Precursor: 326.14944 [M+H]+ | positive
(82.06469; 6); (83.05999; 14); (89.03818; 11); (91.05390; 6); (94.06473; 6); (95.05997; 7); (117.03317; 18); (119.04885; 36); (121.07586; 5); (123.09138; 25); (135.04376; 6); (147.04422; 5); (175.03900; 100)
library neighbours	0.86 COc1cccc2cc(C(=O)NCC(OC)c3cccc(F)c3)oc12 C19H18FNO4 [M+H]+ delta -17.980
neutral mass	325.1426
candidate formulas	C13H20ClN7O (+1.2 ppm), C18H19N3O3 (-1.5 ppm), C10H21ClFN7O2 (-2.4 ppm), C18H22ClF2N (+3.9 ppm), C13H22F3N3OS (-4.3 ppm); 20 CHNOPSFCl formulas within 5 ppm
formula	C18H19N3O3
smiles	c1cn(CC2CN(C(=O)c3cc4cccc(OC)c4o3)C2)c(C)n1
instrument	Orbitrap ID-X
collision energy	NCE 60%
